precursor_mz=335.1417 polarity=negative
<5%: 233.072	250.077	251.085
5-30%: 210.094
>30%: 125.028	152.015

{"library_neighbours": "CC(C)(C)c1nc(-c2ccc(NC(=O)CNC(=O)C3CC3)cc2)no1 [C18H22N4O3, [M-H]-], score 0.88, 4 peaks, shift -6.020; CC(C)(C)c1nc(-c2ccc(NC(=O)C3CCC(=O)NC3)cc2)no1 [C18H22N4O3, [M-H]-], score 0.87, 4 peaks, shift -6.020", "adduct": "[M-H]-", "candidate_formulas": "C17H21FN2O4 (+1.3 ppm), C15H18F2N6O (-6.1 ppm), C8H20F4N8S (+6.5 ppm), C12H19F3N6O2 (-9.5 ppm); 51 CHNOPSFCl formulas within 10 ppm", "formula": "C17H21FN2O4", "fragments": "210.094 C11H13FNO2-, 152.015 C7H3FNO2-, 125.028 C6H4FNO-", "smiles": "CN1CC(C(=O)Nc2cc(F)ccc2OCC2CCCO2)CC1=O", "name": "N-{5-fluoro-2-[(oxolan-2-yl)methoxy]phenyl}-1-methyl-5-oxopyrrolidine-3-carboxamide", "instrument": "Bruker timsTOF Pro 2", "collision_energy": "40 eV", "ccs": "180.5"}
